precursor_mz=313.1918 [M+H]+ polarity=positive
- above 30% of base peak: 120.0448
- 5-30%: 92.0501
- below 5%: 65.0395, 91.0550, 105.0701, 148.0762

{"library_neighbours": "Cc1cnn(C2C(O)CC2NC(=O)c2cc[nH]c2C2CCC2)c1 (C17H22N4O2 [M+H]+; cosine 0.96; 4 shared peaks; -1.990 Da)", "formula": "C19H24N2O2", "precursor_ion": "C19H25N2O2+", "fragments": "120.0448 C7H6NO+; 92.0501 C6H6N+", "groups": "amide; alcohol; benzene ring", "smiles": "Cc1cccc(CC(CO)NC(=O)c2cc[nH]c2C2CCC2)c1", "name": "2-cyclobutyl-N-[1-hydroxy-3-(3-methylphenyl)propan-2-yl]-1H-pyrrole-3-carboxamide", "instrument": "Bruker timsTOF Pro 2", "collision_energy": "60 eV", "ccs": "177.3"}
